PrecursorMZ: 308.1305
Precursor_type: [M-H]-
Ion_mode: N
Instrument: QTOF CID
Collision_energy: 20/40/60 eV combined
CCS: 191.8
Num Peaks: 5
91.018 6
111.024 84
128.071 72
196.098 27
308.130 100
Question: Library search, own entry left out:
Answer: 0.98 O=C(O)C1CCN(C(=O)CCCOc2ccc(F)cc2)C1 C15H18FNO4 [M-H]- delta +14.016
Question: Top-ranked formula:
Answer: C16H20FNO4
Question: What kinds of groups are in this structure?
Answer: carboxylic acid, amide, benzene ring, piperidine, aryl fluoride
Question: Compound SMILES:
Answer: O=C(O)C1CCN(C(=O)CCCOc2ccc(F)cc2)CC1
